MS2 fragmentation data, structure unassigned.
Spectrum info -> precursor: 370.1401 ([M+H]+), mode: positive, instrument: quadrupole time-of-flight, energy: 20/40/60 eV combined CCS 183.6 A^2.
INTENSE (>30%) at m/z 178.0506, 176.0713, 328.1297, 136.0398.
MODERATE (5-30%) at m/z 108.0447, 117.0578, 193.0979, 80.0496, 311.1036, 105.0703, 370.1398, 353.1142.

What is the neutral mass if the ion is [M+H]+? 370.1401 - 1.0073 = 369.1328 Da.
10 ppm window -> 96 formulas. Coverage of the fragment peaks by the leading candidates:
C10H21FN7O5P +0.7 ppm, 100%
C19H19N3O5 +1.0 ppm, 100%
C17H21F2N3O2S +1.5 ppm, 100%
C14H20ClN7O3 +3.3 ppm, 100%
C13H20N7O4P +3.8 ppm, 100%
Fragment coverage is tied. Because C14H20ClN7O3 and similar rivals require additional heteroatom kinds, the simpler C19H19N3O5 is chosen (+1.0 ppm; RDBE 12).
Breaking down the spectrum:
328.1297 C17H18N3O4+, loss of ketene (C2H2O)
311.1036 C17H15N2O4+, loss of C2H5NO
193.0979 C10H13N2O2+, loss of C9H7NO3
178.0506 C9H8NO3+, loss of C10H12N2O2
176.0713 C10H10NO2+, loss of C9H10N2O3
136.0398 C7H6NO2+, loss of C12H14N2O3
117.0578 C8H7N+, loss of C11H13N2O5
108.0447 C6H6NO+, loss of C13H14N2O4
80.0496 C5H6N+, loss of C14H14N2O5
Assigned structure CC(=O)Nc1ccc(O)c(C(=O)NCc2cccc(N3CCOC3=O)c2)c1; molecular formula C19H19N3O5.
